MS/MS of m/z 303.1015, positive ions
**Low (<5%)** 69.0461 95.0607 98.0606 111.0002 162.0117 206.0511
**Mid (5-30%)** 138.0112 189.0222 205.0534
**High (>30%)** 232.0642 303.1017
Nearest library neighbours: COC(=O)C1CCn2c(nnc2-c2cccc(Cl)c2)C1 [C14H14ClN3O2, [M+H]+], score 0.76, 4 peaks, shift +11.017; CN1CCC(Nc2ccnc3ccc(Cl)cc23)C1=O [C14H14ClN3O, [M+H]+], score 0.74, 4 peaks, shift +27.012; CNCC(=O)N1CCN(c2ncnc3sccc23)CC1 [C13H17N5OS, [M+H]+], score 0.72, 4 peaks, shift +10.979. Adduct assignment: [M+H]+. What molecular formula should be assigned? C15H15ClN4O. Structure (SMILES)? c1cc(NC2CCN(C)C2=O)nc(-c2cccc(Cl)c2)n1. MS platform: Bruker timsTOF Pro 2. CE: stepped 20/40/60 eV. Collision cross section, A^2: 173.8.
